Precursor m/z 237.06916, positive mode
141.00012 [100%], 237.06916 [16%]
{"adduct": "[M+H]+", "neutral_mass": "236.0619", "formula": "C11H12N2O2S", "fragments": "141.00012 C6H5O2S+", "rdbe": "7", "smiles": "C(c1csc(C(=O)O)c1)n1nc(C)cc1C", "instrument": "Orbitrap ID-X", "collision_energy": "20% (normalized)"}
